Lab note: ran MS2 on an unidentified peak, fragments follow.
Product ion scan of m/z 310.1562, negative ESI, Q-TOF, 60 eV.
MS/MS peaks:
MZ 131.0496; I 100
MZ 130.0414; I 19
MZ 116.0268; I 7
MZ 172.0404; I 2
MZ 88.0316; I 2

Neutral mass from [M-H]-: 310.1562 + 1.0073 = 311.1635 Da.
Accurate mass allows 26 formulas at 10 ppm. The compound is C18H21N3O2 (+0.3 ppm, 10 rings plus double bonds).
Annotated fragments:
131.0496 C9H7O-, loss of C9H13N3O
116.0268 C6H2N3-, loss of C12H18O2
Assign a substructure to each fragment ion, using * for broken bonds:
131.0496 *c1coc2c(C)cccc12
Identified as Cc1cccc2c(C(=O)NC(c3cnn(C)c3)C(C)C)coc12 (molecular formula C18H21N3O2).
